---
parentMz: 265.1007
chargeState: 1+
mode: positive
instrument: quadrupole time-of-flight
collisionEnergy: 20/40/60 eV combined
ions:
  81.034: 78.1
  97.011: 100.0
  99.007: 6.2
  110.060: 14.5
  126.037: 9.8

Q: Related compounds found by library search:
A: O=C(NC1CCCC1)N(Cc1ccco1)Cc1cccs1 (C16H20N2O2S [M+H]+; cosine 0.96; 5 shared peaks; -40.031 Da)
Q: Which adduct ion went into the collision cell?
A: [M+H]+
Q: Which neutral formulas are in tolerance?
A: C13H16N2O2S (+0.7 ppm), C21H12 (-1.8 ppm), C8H16F4N2OS (+5.6 ppm); 25 CHNOPSFCl formulas within 10 ppm
Q: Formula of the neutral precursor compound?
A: C13H16N2O2S
Q: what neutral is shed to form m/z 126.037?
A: C7H9NO2
Q: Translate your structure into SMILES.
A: CCNC(=O)N(Cc1ccco1)Cc1cccs1
Q: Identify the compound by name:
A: 3-ethyl-1-[(furan-2-yl)methyl]-1-[(thiophen-2-yl)methyl]urea
